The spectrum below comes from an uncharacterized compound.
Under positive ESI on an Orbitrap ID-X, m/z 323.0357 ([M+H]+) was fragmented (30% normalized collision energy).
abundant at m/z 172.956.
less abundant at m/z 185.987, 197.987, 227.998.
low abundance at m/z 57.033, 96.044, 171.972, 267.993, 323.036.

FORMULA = C15H12Cl2N2O2
NAME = 4-{[1-(2,4-dichlorobenzoyl)azetidin-3-yl]oxy}pyridine
SMILES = O=C(c1ccc(Cl)cc1Cl)N1CC(Oc2ccncc2)C1
